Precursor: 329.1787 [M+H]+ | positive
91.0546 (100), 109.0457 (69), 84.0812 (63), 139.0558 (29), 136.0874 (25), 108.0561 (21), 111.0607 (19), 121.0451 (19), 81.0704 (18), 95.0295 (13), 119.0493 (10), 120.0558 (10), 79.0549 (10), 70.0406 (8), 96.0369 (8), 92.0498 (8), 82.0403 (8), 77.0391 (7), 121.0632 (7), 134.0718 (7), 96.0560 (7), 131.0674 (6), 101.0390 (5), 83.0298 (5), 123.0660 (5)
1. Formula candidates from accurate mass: C15H22F2N4O2 (+1.0 ppm), C12H29ClN4O2S (+4.4 ppm), C18H29FS2 (+5.9 ppm), C17H29ClN2S (-7.8 ppm); 39 CHNOPSFCl formulas within 10 ppm
2. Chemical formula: C15H22F2N4O2
3. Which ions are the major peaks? 139.0558 C8H8FO+; 136.0874 C7H10N3+; 109.0457 C4H7F2O+; 108.0561 C5H6N3+; 84.0812 C5H10N+
4. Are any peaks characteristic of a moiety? 84.0812 = tetrahydropyridinium (piperidine type)
5. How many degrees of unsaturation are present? 6
6. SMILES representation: c1(C2CCCCN2C(=O)C(F)(F)C2(O)CCCCC2)nc[nH]n1
7. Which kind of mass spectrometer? Bruker timsTOF Pro 2
8. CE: 60 eV
9. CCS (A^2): 172.2
